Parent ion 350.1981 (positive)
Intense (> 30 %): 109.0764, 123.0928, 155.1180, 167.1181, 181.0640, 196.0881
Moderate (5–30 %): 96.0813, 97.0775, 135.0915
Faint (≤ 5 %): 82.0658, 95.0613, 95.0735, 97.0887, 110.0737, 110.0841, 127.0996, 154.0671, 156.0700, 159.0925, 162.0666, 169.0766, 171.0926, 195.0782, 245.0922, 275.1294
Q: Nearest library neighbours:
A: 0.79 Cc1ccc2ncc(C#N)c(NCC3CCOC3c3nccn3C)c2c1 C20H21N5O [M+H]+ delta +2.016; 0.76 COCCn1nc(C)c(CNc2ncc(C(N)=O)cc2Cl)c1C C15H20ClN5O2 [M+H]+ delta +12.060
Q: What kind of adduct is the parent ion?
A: [M+H]+
Q: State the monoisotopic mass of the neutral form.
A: 349.1903
Q: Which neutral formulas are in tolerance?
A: C12H25ClFN9 (+0.8 ppm), C20H23N5O (+1.6 ppm), C12H24F5N5O (+2.1 ppm), C12H27N7O3S (+3.5 ppm), C15H29FN3O3P (-6.4 ppm); 30 CHNOPSFCl formulas within 10 ppm
Q: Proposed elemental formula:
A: C20H23N5O
Q: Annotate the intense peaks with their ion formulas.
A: 196.0881 C12H10N3+; 167.1181 C9H15N2O+; 159.0925 C10H11N2+; 155.1180 C8H15N2O+; 135.0915 C8H11N2+; 123.0928 C7H11N2+; 109.0764 C6H9N2+; 97.0775 C5H9N2+
Q: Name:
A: 4-({[1-(2-methoxyethyl)-3,5-dimethyl-1H-pyrazol-4-yl]methyl}amino)-8-methylquinoline-3-carbonitrile
Q: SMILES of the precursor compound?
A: n1cc(C#N)c(NCc2c(C)nn(CCOC)c2C)c2cccc(C)c12
Q: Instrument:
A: Bruker timsTOF Pro 2
Q: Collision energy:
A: 40 eV
Q: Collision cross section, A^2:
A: 181.5
